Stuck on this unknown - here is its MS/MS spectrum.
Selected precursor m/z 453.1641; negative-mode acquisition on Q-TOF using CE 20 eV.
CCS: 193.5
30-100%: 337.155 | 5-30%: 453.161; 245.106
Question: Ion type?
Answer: [M+HCOO]-
Question: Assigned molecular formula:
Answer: C21H23F3N2O3
Question: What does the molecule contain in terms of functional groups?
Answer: amide, alcohol, benzene ring, pyridine, pyrrolidine, trifluoromethyl
Question: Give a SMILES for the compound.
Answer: Cc1cc(C(=O)N2CCCC2C(O)C(F)(F)F)cc(C)c1OCc1cccnc1
Question: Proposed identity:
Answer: 1-(1-{3,5-dimethyl-4-[(pyridin-3-yl)methoxy]benzoyl}pyrrolidin-2-yl)-2,2,2-trifluoroethan-1-ol
